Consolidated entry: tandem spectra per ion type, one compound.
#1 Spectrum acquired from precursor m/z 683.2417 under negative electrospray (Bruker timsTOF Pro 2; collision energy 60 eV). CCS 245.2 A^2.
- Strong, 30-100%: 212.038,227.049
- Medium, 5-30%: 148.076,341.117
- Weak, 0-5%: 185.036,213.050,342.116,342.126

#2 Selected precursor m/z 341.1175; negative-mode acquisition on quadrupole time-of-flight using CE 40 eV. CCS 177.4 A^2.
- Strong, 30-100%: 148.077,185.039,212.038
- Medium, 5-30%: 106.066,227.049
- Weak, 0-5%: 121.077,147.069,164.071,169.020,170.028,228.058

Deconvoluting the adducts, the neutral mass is 342.1245 from 683.2417 as [2M-H]-; 342.1248 from 341.1175 as [M-H]-.
1. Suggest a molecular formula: C15H22N2O5S
2. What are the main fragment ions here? from the [2M-H]- precursor, 341.117 C15H21N2O5S-; 227.049 C9H11N2O3S-; 212.038 C9H10NO3S-; 148.076 C9H10NO-
3. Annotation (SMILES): CC(=O)Nc1cc(S(=O)(=O)NC(CC(C)C)C(=O)O)ccc1C
